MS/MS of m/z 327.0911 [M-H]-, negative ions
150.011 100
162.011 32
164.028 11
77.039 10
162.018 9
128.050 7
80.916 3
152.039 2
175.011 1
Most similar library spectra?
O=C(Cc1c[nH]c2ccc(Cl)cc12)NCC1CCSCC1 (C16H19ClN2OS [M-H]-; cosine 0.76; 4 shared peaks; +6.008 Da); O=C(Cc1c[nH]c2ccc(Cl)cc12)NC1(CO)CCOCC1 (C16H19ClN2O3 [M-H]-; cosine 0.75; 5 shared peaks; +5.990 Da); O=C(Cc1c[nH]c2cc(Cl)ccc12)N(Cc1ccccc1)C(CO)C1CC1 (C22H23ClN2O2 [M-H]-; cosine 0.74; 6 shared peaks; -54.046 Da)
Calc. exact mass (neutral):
328.0979
Based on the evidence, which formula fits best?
C18H17ClN2O2
PRECURSOR_FORMULA:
C18H16ClN2O2-
Unsaturation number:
11
Functional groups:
amide; alcohol; benzene ring; indole; aryl chloride
Annotated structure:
O=C(Cc1c[nH]c2ccc(Cl)cc12)NC(CO)c1ccccc1
Instrument:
Bruker timsTOF Pro 2
CE:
60 eV
Collision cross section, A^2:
173.3
